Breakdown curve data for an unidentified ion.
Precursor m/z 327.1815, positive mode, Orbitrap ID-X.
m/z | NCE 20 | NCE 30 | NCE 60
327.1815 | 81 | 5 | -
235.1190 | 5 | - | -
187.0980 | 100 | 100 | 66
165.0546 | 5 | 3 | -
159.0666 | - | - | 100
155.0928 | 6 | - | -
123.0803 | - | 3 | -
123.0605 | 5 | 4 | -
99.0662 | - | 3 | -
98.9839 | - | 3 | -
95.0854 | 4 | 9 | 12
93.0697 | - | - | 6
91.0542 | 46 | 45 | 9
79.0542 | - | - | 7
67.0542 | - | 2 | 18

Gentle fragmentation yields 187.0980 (C10H11N4+) as the main ion, while stronger fragmentation makes 159.0666 (C8H7N4+) the main ion.
Precursor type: [M+H]+. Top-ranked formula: C18H22N4O2. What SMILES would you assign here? CCn1c(NC(=O)CCC2CCOCC2)nc2cc(C#N)ccc21.
